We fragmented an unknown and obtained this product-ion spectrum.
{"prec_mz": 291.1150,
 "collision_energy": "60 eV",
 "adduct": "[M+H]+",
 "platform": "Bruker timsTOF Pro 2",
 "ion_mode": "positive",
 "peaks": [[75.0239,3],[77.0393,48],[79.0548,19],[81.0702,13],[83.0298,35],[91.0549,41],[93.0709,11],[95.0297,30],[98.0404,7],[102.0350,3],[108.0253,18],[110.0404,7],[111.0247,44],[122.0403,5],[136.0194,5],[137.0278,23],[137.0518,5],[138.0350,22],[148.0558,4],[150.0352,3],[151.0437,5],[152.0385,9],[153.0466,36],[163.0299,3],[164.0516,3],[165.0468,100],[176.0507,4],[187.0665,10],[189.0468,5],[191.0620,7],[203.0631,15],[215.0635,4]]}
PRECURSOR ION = C15H16FN2O3+
FORMULA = C15H15FN2O3
RDBE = 9
NAME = (3aS,6aR)-2-(5-fluoro-1,3-benzoxazol-2-yl)-octahydrocyclopenta[c]pyrrole-3a-carboxylic acid
SMILES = O=C(O)C12CCCC1CN(c1nc3cc(F)ccc3o1)C2
